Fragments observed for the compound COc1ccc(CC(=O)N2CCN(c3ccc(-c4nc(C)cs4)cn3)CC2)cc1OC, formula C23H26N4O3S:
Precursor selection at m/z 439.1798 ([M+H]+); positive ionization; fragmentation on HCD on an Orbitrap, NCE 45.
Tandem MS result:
MZ: 261.117 218.075 151.075 192.059 222.113 259.102 244.091 261.084 70.065
Intensity: 1000 991 755 41 38 36 33 28 26
annotation: [C13H17N4S+] [C11H12N3S+] [C9H11O2+] [C9H10N3S+] [C12H16NO3+] [C13H15N4S+] [C13H14N3S+] - [C4H8N+]
